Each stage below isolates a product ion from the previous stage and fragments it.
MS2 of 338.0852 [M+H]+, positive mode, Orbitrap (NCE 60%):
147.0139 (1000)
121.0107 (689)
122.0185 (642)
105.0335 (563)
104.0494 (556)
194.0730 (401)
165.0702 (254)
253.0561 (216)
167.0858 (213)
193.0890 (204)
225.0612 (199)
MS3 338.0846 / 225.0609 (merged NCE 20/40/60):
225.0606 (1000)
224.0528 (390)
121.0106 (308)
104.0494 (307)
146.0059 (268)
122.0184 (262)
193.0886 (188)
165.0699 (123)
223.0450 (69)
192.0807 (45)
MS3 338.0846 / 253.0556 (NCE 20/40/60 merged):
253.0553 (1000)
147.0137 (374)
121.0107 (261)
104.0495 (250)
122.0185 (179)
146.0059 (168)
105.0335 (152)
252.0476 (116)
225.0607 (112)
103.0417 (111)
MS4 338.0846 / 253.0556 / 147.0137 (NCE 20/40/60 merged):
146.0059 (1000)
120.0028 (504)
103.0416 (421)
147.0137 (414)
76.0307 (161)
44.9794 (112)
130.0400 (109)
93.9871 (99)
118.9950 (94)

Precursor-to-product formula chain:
C19H16NO3S+, minus C5H5O3 gives C14H11NS+
C19H16NO3S+, minus C4H5O2 gives C15H11NOS+, minus C7H6O gives C8H5NS+
Q: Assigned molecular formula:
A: C19H15NO3S
Q: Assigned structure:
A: O=C1OCCC1Sc1nc(-c2ccccc2)c(-c2ccccc2)o1
